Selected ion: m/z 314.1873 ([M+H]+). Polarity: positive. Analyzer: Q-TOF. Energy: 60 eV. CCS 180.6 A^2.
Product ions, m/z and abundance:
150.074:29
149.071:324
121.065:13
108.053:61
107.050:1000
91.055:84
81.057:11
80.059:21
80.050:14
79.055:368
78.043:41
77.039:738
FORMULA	C18H23N3O2
SMILES	CC(C)Oc1ccccc1CNC(=O)c1cc(C2CC2)n(C)n1
NAME	5-cyclopropyl-1-methyl-N-{[2-(propan-2-yloxy)phenyl]methyl}-1H-pyrazole-3-carboxamide
